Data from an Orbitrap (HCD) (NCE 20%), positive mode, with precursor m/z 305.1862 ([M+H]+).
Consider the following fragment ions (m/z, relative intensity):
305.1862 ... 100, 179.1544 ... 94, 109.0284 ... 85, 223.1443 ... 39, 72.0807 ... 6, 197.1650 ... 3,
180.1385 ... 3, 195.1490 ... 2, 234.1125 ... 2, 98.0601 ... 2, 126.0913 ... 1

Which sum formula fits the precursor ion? C17H25N2O3+. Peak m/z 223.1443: C12H19N2O2+. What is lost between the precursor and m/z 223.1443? C5H6O. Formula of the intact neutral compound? C17H24N2O3. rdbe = 7. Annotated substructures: amide; piperidine; pyrrolidine; furan. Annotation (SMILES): Cc1occc1C(=O)N1CCC(CC(=O)N2CCCC2)CC1.
